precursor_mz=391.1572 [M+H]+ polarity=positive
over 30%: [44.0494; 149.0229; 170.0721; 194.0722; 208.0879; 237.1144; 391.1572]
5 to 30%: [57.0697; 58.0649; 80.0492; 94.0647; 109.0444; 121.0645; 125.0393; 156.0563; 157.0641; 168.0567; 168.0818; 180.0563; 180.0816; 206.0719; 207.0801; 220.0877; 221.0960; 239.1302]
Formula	C19H20F2N4O3
Diagnostic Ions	57.0697 = butyl cation
Smiles	Cc1nc(N2CC3CN(C(=O)COc4ccccc4F)CC3C2)[nH]c(=O)c1F
Instrument	Orbitrap ID-X
Collision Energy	45% (normalized)
